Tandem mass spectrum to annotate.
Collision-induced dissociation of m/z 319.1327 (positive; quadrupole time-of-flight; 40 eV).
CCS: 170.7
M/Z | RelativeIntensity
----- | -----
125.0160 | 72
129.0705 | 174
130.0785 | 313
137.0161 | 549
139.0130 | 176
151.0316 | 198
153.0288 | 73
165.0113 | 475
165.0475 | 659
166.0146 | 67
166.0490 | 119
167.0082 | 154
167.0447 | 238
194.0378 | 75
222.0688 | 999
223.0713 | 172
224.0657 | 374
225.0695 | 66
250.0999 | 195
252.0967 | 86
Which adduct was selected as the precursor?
[M+H]+
What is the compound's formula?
C16H19ClN4O
Proposed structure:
O=C(NCCCn1cncn1)C1(c2cccc(Cl)c2)CCC1
Name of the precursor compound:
1-(3-chlorophenyl)-N-[3-(1H-1,2,4-triazol-1-yl)propyl]cyclobutane-1-carboxamide
